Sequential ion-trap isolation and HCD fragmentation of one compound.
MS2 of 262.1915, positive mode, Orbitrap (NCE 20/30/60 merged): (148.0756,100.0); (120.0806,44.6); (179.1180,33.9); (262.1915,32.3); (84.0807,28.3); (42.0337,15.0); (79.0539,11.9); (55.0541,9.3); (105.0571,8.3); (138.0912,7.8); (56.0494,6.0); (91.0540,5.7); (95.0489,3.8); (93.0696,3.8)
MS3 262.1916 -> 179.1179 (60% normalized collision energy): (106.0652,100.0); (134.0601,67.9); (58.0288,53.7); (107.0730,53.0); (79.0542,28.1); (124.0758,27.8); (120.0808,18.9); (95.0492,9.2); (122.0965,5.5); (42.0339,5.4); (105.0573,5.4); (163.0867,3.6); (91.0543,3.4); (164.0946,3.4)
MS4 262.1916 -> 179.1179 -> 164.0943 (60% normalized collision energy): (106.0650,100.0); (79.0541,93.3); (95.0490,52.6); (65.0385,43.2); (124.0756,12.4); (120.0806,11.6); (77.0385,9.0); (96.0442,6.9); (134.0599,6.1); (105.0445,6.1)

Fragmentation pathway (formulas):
C15H24N3O+ -(C5H9N)-> C10H15N2O+ -(CH3)-> C9H12N2O+
{"adduct": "[M+H]+", "formula": "C15H23N3O", "smiles": "CN(C)c1cccc(C(=O)N(C)C2CCNCC2)c1"}
